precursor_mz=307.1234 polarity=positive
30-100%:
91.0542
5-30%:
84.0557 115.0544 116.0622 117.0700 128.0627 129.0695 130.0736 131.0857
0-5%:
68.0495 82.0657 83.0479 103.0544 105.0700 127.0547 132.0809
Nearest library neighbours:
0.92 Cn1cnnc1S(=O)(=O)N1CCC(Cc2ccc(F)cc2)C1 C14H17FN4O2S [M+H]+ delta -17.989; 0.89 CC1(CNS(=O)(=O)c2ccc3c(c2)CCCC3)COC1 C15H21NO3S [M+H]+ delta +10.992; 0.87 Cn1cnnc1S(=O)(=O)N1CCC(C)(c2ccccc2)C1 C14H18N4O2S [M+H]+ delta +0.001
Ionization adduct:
[M+H]+
Neutral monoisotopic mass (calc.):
306.1150
Candidate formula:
C14H18N4O2S
Assigned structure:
Cn1cnnc1S(=O)(=O)N1CCC(Cc2ccccc2)C1
Which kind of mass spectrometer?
Bruker timsTOF Pro 2
Collision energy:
60 eV
